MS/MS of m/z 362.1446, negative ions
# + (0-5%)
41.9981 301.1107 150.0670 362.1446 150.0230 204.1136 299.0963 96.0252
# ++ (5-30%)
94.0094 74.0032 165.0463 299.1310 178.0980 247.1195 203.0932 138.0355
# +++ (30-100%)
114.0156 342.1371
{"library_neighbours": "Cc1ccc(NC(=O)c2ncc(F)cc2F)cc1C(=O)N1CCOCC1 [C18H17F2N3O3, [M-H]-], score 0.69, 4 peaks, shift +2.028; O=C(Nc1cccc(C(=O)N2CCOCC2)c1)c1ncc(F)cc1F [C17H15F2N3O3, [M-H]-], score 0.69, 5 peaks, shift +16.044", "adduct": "[M-H]-", "formula": "C17H19F2N5O2", "fragments": "342.1371 C17H17FN5O2-, 178.0980 C9H12N3O-, 114.0156 C5H2F2N-, 94.0094 C5HFN-, 74.0032 C5N-", "smiles": "CCn1nc2c(cc1=O)CN(C(=O)NC(C)c1c(F)cncc1F)CC2", "instrument": "Orbitrap ID-X", "collision_energy": "NCE 15/20/60 merged"}
